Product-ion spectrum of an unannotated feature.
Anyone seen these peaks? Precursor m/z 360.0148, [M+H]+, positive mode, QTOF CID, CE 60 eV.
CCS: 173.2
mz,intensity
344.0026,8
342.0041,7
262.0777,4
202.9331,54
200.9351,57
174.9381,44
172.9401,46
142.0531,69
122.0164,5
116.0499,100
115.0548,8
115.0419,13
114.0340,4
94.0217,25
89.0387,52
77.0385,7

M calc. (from [M+H]+): 360.0148 - 1.0073 = 359.0075 Da
Allowing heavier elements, C16H11BrFN3O fits at +1.6 ppm (RDBE 12).
Consistent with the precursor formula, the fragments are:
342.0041 C16H10BrFN3+, loss of water (H2O)
200.9351 C7H3BrFO+, loss of C9H9N3
172.9401 C6H3BrF+, loss of C10H9N3O
142.0531 C9H6N2+, loss of C7H6BrFNO
94.0217 C6H3F+, loss of C10H9BrN3O
Formula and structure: C16H11BrFN3O; O=C(Nc1ccn(-c2ccccc2)n1)c1c(F)cccc1Br
